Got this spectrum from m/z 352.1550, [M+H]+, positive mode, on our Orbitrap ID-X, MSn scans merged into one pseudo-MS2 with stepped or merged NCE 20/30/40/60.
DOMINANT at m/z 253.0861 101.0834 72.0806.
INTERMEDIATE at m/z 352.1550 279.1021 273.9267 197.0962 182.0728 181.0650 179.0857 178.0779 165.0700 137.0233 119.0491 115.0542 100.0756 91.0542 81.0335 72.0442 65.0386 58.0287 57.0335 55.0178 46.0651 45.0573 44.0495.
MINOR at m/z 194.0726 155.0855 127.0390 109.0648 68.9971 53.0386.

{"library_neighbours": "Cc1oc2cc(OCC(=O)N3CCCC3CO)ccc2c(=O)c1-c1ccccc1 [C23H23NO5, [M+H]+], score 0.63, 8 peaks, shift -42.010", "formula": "C21H21NO4", "fragments": "279.1021 C18H15O3+, 253.0861 C16H13O3+, 101.0834 C5H11NO+, 100.0756 C5H10NO+, 72.0806 C4H10N+", "smiles": "Cc1ccccc1-c1cc(=O)oc2cc(OC(C)C(=O)N(C)C)ccc12", "name": "IMT1"}
